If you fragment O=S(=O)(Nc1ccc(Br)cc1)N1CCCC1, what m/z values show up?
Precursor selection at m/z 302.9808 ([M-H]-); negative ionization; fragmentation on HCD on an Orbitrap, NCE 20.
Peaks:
strong (>30%): 302.980 [C10H12BrN2O2S-]
medium (5-30%): 168.953 [C6H4BrN-] 232.914 [C6H4BrNO2S-]
